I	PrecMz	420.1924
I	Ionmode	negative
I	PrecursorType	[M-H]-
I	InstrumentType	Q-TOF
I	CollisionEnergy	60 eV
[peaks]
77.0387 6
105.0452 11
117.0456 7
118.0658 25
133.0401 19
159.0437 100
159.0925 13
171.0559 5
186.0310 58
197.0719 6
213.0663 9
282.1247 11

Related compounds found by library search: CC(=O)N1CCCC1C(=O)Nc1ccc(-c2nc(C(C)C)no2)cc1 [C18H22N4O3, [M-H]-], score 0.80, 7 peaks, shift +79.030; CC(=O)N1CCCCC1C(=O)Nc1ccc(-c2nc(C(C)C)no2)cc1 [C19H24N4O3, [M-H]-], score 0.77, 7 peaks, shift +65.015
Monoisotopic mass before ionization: 421.2002
Formulas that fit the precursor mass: C24H27N3O4 (-1.1 ppm), C27H26F3N (-4.9 ppm), C16H31F4N3O3S (-6.1 ppm); 109 CHNOPSFCl formulas within 10 ppm
What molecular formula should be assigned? C24H27N3O4
Give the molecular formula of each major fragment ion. 282.1247 C16H16N3O2-, 186.0310 C9H4N3O2-, 159.0925 C10H11N2-, 159.0437 C10H7O2-, 118.0658 C8H8N-
SMILES: c1cc(-c2nc(C(C)C)no2)ccc1NC(=O)C1(OCc2ccccc2)CCOCC1
